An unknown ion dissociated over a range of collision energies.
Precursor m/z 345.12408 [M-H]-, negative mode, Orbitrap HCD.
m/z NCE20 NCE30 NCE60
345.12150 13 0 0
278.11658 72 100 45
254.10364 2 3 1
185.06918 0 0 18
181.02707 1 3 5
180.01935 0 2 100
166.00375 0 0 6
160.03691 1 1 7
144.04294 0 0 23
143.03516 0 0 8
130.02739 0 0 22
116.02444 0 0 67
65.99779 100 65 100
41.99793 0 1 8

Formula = C16H19ClN6O
Smiles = CC1CCN(C(=O)CC#N)CC1N(C)c1nc(Cl)nc2[nH]ccc12
